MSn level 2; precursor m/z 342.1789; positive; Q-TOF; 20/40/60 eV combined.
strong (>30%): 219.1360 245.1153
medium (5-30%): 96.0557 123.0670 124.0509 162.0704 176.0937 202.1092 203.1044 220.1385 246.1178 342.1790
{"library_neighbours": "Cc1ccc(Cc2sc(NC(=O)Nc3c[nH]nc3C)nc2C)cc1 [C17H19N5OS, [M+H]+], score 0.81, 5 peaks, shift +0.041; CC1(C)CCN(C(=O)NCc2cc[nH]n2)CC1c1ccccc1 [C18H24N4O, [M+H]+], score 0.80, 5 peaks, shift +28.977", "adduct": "[M+H]+", "neutral_mass": "341.1713", "formula": "C15H19N9O", "fragments": "245.1153 C11H13N6O+, 219.1360 C10H15N6+, 123.0670 C5H7N4+", "rdbe": "11", "name": "N-(1-methyl-1H-pyrazol-4-yl)-4-{2-methyl-[1,2,4]triazolo[1,5-a]pyrazin-5-yl}piperazine-1-carboxamide", "smiles": "Cc1nc2cncc(N3CCN(C(=O)Nc4cnn(C)c4)CC3)n2n1"}
